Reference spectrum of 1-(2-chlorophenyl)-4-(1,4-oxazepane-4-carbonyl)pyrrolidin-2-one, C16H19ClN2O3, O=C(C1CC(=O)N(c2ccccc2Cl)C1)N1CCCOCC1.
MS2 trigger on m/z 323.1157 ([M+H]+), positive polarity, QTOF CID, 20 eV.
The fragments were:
102.0924=2 [C5H12NO+]  140.0267=90 [C7H7ClN+]  156.1025=7 [C8H14NO2+]  184.0976=94 [C9H14NO3+]  194.0371=3 [C10H9ClNO+]
323.1167=100 [C16H20ClN2O3+]
Ion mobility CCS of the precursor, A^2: 172.0
